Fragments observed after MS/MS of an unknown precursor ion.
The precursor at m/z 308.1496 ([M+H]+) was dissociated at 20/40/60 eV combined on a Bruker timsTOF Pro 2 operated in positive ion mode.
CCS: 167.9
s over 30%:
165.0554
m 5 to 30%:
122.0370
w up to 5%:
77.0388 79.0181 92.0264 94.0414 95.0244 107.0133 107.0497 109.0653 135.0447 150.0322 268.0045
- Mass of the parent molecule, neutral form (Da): 307.1420
- Which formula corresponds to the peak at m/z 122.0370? C7H6O2+
- What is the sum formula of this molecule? C16H21NO5
- What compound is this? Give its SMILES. COc1ccc(C(=O)NC2(C(=O)O)CCCCC2)c(OC)c1
- Name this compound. 1-(2,4-dimethoxybenzamido)cyclohexane-1-carboxylic acid
